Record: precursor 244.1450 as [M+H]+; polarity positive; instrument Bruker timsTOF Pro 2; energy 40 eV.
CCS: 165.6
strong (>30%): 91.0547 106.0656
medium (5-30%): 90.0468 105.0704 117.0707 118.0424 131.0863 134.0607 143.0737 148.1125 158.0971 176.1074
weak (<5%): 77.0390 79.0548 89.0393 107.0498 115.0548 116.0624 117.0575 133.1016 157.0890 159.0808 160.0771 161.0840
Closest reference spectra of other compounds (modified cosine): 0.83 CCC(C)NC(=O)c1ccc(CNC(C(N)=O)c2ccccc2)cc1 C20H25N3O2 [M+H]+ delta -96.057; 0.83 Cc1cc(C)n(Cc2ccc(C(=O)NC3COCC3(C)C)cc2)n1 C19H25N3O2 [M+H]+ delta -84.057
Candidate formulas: C14H17N3O (+2.3 ppm), C11H18FN3O2 (-2.4 ppm), C12H22NO2P (-4.5 ppm), C9H17F4N3 (+7.7 ppm); 8 CHNOPSFCl formulas within 10 ppm
Formula: C14H17N3O
Main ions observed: 148.1125 C10H14N+, 106.0656 C7H8N+, 91.0547 C7H7+
Which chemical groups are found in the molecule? amide, benzene ring, pyrazole
In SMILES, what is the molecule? CC(C)NC(=O)c1ccc(Cn2cccn2)cc1
